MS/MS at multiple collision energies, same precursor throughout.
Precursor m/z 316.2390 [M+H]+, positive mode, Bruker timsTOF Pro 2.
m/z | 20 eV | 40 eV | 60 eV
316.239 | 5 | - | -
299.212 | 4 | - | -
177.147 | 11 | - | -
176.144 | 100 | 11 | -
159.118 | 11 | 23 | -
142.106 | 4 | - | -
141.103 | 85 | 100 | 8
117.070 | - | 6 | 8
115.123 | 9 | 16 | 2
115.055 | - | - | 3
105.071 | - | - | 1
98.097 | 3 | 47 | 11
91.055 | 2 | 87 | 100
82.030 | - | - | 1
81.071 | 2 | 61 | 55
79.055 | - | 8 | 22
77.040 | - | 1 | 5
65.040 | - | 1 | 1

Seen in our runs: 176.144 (C12H18N+) tops the low-energy scan, 91.055 (C7H7+) tops the high-energy scan.
1. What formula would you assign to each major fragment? 176.144 C12H18N+, 159.118 C12H15+, 141.103 C7H13N2O+, 115.123 C6H15N2+, 98.097 C6H12N+, 91.055 C7H7+, 81.071 C6H9+, 79.055 C6H7+
2. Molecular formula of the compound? C19H29N3O
3. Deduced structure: NC1CCCC(NC(=O)NC2CCCC(c3ccccc3)C2)C1
